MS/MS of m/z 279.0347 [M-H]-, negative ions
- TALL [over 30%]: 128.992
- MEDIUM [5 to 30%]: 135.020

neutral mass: 280.0415
candidate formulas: C8H7F3N4O4 (+0.1 ppm), C13H10ClFN2O2 (+1.8 ppm), C11H14F2O2S2 (+5.9 ppm); 53 CHNOPSFCl formulas within 10 ppm
formula: C13H10ClFN2O2
precursor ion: C13H9ClFN2O2-
rdbe: 9
smiles: COc1ccc(NC(=O)c2cc(Cl)ccc2F)cn1
instrument: Bruker timsTOF Pro 2
collision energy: 40 eV
ccs: 161.7
